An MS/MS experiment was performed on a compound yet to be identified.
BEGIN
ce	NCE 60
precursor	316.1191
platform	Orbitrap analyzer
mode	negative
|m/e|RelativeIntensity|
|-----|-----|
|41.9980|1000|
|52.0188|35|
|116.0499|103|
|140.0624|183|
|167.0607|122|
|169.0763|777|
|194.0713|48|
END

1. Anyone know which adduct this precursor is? [M-H]-
2. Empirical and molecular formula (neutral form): C18H15N5O
3. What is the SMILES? O=C(NN=Cc1cccnc1)c1[nH]nc2c1CCc1ccccc1-2
